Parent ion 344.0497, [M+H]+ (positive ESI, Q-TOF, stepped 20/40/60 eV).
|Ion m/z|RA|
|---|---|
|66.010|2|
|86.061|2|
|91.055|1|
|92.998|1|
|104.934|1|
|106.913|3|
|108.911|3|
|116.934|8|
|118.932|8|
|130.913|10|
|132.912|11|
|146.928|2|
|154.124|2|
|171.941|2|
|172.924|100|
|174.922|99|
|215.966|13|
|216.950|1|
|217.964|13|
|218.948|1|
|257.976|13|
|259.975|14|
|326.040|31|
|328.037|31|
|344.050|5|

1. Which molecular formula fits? C14H18BrNO4
2. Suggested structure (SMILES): O=C(c1ccoc1Br)N1CCOCC1C1CCCC1O
